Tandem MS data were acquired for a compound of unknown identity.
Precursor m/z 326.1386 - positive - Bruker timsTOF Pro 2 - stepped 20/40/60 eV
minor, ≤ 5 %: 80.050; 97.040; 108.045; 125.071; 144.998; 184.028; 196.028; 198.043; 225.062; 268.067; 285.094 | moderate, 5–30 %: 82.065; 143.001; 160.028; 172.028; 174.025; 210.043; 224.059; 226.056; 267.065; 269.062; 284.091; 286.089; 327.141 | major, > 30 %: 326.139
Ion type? [M+H]+
Monoisotopic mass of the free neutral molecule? 325.1306
Determine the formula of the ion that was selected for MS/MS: C14H21ClN5O2+
Q: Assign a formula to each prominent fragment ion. 284.091 C11H15ClN5O2+; 267.065 C11H12ClN4O2+; 224.059 C10H11ClN3O+; 172.028 C6H7ClN3O+; 143.001 C5H4ClN2O+
Write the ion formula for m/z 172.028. C6H7ClN3O+
What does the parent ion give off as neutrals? C3H6 (propene) to 284.091
MolecularFormula: C14H20ClN5O2
Unsaturation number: 7
Functional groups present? methoxy, urea, piperidine, pyrimidine, aryl chloride
Which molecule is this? (3aR,7aS)-5-(5-chloro-2-methoxypyrimidin-4-yl)-1-(propan-2-yl)-octahydro-1H-imidazo[4,5-c]pyridin-2-one
Write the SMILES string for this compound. COc1ncc(Cl)c(N2CCC3C(C2)NC(=O)N3C(C)C)n1
